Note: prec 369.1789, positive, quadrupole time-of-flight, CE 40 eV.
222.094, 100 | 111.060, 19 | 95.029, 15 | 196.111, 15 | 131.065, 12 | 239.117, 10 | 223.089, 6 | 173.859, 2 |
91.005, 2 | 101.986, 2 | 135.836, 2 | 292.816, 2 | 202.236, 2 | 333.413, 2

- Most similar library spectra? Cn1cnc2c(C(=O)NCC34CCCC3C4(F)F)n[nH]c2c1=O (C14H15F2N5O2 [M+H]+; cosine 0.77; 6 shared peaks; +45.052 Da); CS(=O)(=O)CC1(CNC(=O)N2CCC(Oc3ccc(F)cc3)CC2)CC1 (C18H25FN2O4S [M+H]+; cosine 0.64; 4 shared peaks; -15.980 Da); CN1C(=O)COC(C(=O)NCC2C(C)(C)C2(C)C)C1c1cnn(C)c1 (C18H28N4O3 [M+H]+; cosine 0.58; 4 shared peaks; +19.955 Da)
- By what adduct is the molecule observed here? [M+H-H2O]+
- Provide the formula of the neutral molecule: C19H25F3N2O3
- Molecular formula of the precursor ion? C19H24F3N2O2+
- Exercise: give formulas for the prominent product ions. 223.089 C11H12FN2O2+, 222.094 C12H13FNO2+, 111.060 C7H8F+, 95.029 C6H4F+
- Degrees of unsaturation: 7
- Structure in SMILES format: CC(C)(C)C(=O)Nc1ccc(F)c(C(=O)NCC2(O)CCC(F)(F)CC2)c1
- What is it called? N-[(4,4-difluoro-1-hydroxycyclohexyl)methyl]-5-(2,2-dimethylpropanamido)-2-fluorobenzamide
